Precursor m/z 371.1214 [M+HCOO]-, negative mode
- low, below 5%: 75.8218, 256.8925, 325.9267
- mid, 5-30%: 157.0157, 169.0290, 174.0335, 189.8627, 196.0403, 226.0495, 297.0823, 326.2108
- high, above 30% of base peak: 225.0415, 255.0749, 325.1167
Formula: C16H17F3N2O2
Fragments: 325.1167 C16H16F3N2O2-; 255.0749 C12H10F3N2O-; 226.0495 C11H7F3NO-
Neutral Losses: CH2O2 (formic acid from the adduct) to 325.1167
Name: 3-hydroxy-3-methyl-N-{3-[3-(trifluoromethyl)phenyl]prop-2-yn-1-yl}pyrrolidine-1-carboxamide
Smiles: CC1(O)CCN(C(=O)NCC#Cc2cccc(C(F)(F)F)c2)C1
Instrument: Bruker timsTOF Pro 2
Collision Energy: 20 eV
Ccs: 188.9
